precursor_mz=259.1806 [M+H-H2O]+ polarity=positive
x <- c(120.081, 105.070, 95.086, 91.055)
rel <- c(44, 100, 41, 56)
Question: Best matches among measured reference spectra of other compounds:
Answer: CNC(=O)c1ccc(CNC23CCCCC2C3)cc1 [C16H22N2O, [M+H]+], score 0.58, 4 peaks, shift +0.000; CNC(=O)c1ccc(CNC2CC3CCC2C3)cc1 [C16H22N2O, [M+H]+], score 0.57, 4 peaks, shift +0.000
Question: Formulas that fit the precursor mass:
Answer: C16H24N2O2 (+0.4 ppm), C13H25FN2O3 (-3.7 ppm), C9H21FN8O (+6.0 ppm); 8 CHNOPSFCl formulas within 10 ppm
Question: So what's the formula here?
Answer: C16H24N2O2
Question: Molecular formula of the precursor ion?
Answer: C16H23N2O+
Question: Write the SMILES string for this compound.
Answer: CCC1(CNC(=O)NCc2cccc(CO)c2)CCC1
Question: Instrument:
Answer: Bruker timsTOF Pro 2
Question: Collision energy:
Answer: 40 eV
Question: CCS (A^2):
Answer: 168.8
